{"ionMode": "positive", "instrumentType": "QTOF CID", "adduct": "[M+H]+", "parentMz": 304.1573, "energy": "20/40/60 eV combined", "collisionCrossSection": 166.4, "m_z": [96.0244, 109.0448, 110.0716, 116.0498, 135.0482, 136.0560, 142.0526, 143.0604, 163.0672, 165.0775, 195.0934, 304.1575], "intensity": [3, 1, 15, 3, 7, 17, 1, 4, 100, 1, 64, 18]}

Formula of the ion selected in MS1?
C15H19FN5O+
Q: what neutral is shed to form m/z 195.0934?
C5H7N3
What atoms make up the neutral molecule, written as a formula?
C15H18FN5O
How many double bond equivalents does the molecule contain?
9
Compound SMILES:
COC1CC(c2nnc3n2CCC3)N(c2ncccc2F)C1
